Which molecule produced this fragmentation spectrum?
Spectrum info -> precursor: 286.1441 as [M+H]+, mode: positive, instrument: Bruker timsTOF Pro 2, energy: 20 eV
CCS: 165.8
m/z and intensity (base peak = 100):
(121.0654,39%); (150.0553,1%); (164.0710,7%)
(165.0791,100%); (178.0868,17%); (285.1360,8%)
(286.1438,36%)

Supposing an [M+H]+ ion, M works out to 286.1441 - 1.0073 = 285.1368 Da.
Formula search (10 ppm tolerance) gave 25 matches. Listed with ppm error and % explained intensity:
C17H19NO3 +1.2 ppm, 100%
C10H19N7OS -1.2 ppm, 100%
C7H17F2N7O3 +2.6 ppm, 100%
Equal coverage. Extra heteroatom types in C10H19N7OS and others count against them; C17H19NO3 stands (+1.2 ppm, RDBE 9).
Peak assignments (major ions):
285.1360 C17H19NO3+, loss of H
178.0868 C10H12NO2+, loss of C7H8O
165.0791 C9H11NO2+, loss of C8H9O
164.0710 C9H10NO2+, loss of C8H10O
121.0654 C8H9O+, loss of C9H11NO2
Substructures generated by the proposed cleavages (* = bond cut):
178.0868 *CN1CCOc2ccc(OC)cc21
165.0791 *N1CCOc2ccc(OC)cc21
164.0710 *N1CCOc2ccc(OC)cc21
121.0654 *Cc1cccc(OC)c1
Taken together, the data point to COc1cccc(CN2CCOc3ccc(OC)cc32)c1 (C17H19NO3).
